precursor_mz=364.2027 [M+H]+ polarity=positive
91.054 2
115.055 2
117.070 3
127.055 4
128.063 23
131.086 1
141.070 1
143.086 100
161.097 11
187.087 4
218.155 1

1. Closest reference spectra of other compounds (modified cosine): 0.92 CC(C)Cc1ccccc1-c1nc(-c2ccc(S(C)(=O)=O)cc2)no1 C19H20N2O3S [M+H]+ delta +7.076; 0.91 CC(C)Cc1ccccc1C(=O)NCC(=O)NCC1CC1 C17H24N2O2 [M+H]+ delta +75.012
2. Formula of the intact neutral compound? C22H25N3O2
3. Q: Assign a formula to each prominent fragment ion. 161.097 C11H13O+; 143.086 C11H11+; 128.063 C10H8+
4. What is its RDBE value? 12
5. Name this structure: 2-(2-methylpropyl)-N-[1-(1-oxo-1,2-dihydrophthalazin-2-yl)propan-2-yl]benzamide
6. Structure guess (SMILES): CC(C)Cc1ccccc1C(=O)NC(C)Cn1ncc2ccccc2c1=O
7. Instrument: Bruker timsTOF Pro 2
8. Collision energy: 40 eV
9. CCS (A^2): 190.0
